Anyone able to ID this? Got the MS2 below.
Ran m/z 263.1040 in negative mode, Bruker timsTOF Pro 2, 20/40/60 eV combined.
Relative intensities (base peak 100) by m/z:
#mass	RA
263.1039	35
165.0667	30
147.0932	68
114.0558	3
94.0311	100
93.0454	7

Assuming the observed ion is [M-H]-, M is 263.1040 + 1.0073 = 264.1113 Da.
Candidates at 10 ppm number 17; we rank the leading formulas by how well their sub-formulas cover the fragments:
C13H16N2O4 +1.0 ppm, 100%
C7H17N6O3P +4.9 ppm, 100%
C11H13FN6O -8.4 ppm, 100%
C8H17ClN6O2 +4.3 ppm, 86%
C11H18F2N2OS +1.8 ppm, 84%
Equal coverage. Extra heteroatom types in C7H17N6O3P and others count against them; C13H16N2O4 stands (+1.0 ppm, RDBE 7).
Fragment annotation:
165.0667 C8H9N2O2-, loss of C5H6O2
147.0932 C9H11N2-, loss of C4H4O4
114.0558 C5H8NO2-, loss of C8H7NO2
94.0311 C5H4NO-, loss of C8H11NO3
Possible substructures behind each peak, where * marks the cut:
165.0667 *N(*)C(=O)C(C)Oc1cccnc1
114.0558 *N1CCC(C(=O)O)C1
94.0311 *Oc1cccnc1
Output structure CC(Oc1cccnc1)C(=O)N1CCC(C(=O)O)C1, formula C13H16N2O4.
